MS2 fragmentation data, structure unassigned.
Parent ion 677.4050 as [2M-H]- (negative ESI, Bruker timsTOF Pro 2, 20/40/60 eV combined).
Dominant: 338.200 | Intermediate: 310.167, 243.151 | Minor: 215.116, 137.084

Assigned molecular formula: C19H25N5O. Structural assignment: C1CN(C(=O)c2ccc(C3CCC3)cc2)CCN1Cc1n[nH]c(C)n1.
